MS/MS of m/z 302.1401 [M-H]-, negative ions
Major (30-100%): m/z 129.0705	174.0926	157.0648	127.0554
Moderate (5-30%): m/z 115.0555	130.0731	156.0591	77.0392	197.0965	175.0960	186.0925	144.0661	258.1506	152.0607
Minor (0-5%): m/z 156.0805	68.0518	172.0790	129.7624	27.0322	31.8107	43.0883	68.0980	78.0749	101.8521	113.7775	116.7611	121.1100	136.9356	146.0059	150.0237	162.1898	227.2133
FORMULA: C17H21NO4
SMILES: OC(=O)C1(OC)CCN(C(=O)C2CCc3ccccc3C2)C1
NAME: 3-methoxy-1-(1,2,3,4-tetrahydronaphthalene-2-carbonyl)pyrrolidine-3-carboxylic acid
INSTRUMENT: Bruker timsTOF Pro 2
COLLISION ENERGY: 60 eV
CCS: 179.7
